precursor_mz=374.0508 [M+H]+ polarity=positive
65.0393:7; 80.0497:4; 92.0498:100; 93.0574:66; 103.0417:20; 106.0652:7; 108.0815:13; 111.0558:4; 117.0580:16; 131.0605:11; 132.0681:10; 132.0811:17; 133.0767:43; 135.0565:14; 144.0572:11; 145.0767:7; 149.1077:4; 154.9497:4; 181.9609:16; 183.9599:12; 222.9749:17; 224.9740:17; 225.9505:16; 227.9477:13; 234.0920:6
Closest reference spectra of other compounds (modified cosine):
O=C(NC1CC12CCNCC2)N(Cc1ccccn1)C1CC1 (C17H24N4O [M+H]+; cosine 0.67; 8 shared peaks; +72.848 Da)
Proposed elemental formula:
C17H16BrN3O2
Resolved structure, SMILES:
CC12CC(NC(=O)N1Cc1cccnc1)c1cccc(Br)c1O2
MS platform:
Bruker timsTOF Pro 2
Energy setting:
60 eV
Collision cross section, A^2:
169.8
